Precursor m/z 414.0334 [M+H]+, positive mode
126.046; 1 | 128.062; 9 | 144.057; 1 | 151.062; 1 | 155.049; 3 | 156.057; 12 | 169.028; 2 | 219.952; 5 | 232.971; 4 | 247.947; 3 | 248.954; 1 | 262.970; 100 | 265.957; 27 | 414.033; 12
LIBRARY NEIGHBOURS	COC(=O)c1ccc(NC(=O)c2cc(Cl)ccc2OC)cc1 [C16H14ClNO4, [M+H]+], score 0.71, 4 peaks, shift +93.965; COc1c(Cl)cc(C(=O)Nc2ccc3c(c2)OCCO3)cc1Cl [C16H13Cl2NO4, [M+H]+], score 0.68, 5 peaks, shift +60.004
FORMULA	C20H16BrNO4
FRAGMENTS	262.970 C12H8BrO2+; 156.057 C11H8O+; 128.062 C10H8+
NAME	4-bromo-N-(2,3-dihydro-1,4-benzodioxin-6-yl)-3-methoxynaphthalene-2-carboxamide
SMILES	COc1c(C(=O)Nc2ccc3c(c2)OCCO3)cc2ccccc2c1Br
INSTRUMENT	Orbitrap ID-X
COLLISION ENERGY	merged NCE 20/30/60
